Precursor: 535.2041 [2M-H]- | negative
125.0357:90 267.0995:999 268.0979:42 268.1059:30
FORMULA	C12H16N2O5
SMILES	Cc1cc(C(=O)NCC2(C(=O)O)CCOCC2)on1
NAME	4-{[(3-methyl-1,2-oxazol-5-yl)formamido]methyl}oxane-4-carboxylic acid
INSTRUMENT	Bruker timsTOF Pro 2
COLLISION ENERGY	40 eV
CCS	211.2
